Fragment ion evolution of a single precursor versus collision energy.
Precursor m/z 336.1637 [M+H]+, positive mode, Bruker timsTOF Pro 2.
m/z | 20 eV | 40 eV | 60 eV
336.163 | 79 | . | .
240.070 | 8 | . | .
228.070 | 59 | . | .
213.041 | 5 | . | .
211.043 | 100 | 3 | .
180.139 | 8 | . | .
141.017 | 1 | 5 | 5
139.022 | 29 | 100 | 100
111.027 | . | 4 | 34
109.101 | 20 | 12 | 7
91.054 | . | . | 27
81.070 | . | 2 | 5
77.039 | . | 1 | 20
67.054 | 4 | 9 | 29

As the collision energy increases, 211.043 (C10H11O3S+) gives way to 139.022 (C7H7OS+) as the dominant ion.
1. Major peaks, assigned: 228.070 C10H14NO3S+; 211.043 C10H11O3S+; 139.022 C7H7OS+; 111.027 C6H7S+; 109.101 C8H13+; 91.054 C7H7+; 77.039 C6H5+; 67.054 C5H7+
2. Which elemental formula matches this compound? C18H25NO3S
3. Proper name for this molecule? N-[2-(cyclohex-1-en-1-yl)ethyl]-3-(4-methylbenzenesulfonyl)propanamide
4. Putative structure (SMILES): C(CNC(=O)CCS(=O)(=O)c1ccc(C)cc1)C1=CCCCC1
